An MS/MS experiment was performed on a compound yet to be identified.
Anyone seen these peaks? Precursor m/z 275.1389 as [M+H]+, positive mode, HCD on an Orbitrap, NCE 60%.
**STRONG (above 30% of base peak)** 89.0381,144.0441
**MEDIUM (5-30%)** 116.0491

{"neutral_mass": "274.1317", "formula": "C15H18N2O3", "groups": "carboxylic acid; amide; benzene ring; indole", "smiles": "CCCCC(NC(=O)c1cc2ccccc2[nH]1)C(=O)O", "name": "N-(1H-indol-2-ylcarbonyl)norleucine"}
